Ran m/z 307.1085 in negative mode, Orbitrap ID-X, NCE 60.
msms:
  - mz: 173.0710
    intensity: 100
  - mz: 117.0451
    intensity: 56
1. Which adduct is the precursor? [M-H]-
2. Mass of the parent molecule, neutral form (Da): 308.1161
3. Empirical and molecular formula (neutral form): C18H16N2O3
4. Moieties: amide, benzene ring
5. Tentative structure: CCC(=O)Nc1ccc(-c2nc3c(C)cccc3c(=O)o2)cc1
